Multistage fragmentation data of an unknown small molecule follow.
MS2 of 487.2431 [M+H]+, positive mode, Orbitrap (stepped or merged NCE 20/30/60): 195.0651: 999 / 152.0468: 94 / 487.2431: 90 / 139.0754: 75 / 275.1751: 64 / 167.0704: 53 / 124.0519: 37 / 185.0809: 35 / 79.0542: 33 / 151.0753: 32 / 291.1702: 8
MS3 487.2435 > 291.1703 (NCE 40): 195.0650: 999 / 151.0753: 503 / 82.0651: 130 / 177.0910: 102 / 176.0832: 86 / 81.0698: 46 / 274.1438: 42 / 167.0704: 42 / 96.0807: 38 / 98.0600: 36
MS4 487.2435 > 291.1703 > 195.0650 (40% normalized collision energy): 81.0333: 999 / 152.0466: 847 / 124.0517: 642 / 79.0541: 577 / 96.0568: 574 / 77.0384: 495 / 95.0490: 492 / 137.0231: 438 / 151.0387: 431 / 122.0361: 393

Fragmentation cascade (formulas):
C26H35N2O7+ -(C10H12O4)-> C16H23N2O3+
{"formula": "C26H34N2O7", "smiles": "COc1cc(CNC(=O)C2(C)CCN(C(=O)c3cc(OC)c(OC)c(OC)c3)CC2)cc(OC)c1", "name": "N-[(3,5-DIMETHOXYPHENYL)METHYL]-4-METHYL-1-(3,4,5-TRIMETHOXYBENZOYL)PIPERIDINE-4-CARBOXAMIDE"}
